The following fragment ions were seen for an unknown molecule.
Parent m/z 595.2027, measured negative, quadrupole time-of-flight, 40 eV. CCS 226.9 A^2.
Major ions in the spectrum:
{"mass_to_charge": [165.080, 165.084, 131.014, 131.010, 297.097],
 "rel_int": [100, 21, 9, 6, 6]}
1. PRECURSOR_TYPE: [2M-H]-
2. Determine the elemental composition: C13H13F3N4O
3. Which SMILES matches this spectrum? c1(F)cc(F)c(C(=O)NCCCc2n[nH]c(C)n2)c(F)c1
4. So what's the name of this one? 2,4,6-trifluoro-N-[3-(5-methyl-1H-1,2,4-triazol-3-yl)propyl]benzamide
